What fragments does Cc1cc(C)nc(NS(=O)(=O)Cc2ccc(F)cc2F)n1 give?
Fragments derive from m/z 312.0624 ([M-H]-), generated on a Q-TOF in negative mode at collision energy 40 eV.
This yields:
[(93.014, 21), (106.041, 999), (121.065, 55), (122.073, 65), (216.094, 56)]
Collision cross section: 168.1
